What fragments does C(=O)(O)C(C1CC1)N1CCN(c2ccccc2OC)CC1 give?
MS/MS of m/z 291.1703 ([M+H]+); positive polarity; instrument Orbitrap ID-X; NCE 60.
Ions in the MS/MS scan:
* 43.0178 -> 6 "C2H3O+"
* 53.0384 -> 3 "C4H5+"
* 118.0649 -> 3 "C8H8N+"
* 120.0442 -> 8 "C7H6NO+"
* 121.0520 -> 4 "C7H7NO+"
* 134.0599 -> 12 "C8H8NO+"
* 135.0677 -> 35 "C8H9NO+"
* 150.0912 -> 100 "C9H12NO+"
* 175.0866 -> 2 "C10H11N2O+"
* 190.1100 -> 6 "C11H14N2O+"
